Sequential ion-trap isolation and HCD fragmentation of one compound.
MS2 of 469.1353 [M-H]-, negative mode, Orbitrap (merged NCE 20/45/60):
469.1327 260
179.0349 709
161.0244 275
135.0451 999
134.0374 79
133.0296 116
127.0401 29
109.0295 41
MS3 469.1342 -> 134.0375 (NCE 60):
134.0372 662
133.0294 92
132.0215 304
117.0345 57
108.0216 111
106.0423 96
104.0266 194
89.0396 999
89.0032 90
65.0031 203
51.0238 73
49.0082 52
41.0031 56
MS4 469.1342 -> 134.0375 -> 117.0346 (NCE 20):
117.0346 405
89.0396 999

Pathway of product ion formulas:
C21H25O12- -(C13H19O10)-> C8H6O2- -(HO)-> C8H5O-
Formula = C21H26O12
Smiles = O=C(C=Cc1ccc(O)c(O)c1)OC1C(O)C=CC(OC2OC(CO)C(O)C(O)C2O)C1O
